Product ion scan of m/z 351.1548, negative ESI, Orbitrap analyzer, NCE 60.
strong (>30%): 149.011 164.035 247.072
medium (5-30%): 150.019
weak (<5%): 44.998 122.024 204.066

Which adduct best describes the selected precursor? [M+HCOO]-. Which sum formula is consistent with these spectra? C16H22N2O4. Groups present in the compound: amide; lactam; methoxy; benzene ring. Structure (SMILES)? COc1cc(NC(=O)C2CCCC(=O)N2)ccc1OC(C)C.
